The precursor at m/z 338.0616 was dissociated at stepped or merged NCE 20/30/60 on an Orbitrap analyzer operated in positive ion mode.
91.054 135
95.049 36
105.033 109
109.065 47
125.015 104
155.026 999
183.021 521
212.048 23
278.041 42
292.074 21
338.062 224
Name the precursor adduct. [M+H]+
Assigned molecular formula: C16H16ClNO3S
What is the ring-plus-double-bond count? 9
Compound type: Carboxylic acids and derivatives / Amino acids, peptides, and analogues
Which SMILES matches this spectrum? COC(=O)C(c1ccccc1Cl)N1CCC2SC(=O)C=C2C1
What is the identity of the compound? clopidogrel thiolactone
